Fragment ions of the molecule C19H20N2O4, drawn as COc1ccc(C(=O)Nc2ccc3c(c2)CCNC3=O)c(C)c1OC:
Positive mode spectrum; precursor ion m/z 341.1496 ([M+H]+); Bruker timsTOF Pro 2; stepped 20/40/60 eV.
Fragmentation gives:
m/z 77.039 intensiteit 4 C6H5+
m/z 78.046 intensiteit 2 C6H6+
m/z 79.054 intensiteit 2
m/z 91.054 intensiteit 22 C7H7+
m/z 106.042 intensiteit 4 C7H6O+
m/z 108.057 intensiteit 6 C7H8O+
m/z 119.050 intensiteit 3 C8H7O+
m/z 121.029 intensiteit 3
m/z 123.081 intensiteit 5 C8H11O+
m/z 135.044 intensiteit 11 C8H7O2+
m/z 136.052 intensiteit 29 C8H8O2+
m/z 151.076 intensiteit 2 C9H11O2+
m/z 164.071 intensiteit 6 C9H10NO2+
m/z 165.055 intensiteit 5 C9H9O3+
m/z 179.071 intensiteit 92 C10H11O3+
m/z 341.150 intensiteit 100 C19H21N2O4+
CCS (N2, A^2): 190.8
